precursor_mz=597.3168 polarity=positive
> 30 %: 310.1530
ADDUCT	[2M+Na]+
NEUTRAL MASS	287.1634
FORMULA	C16H21N3O2
RDBE	8
INSTRUMENT	Bruker timsTOF Pro 2
COLLISION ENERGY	20 eV
CCS	243.6
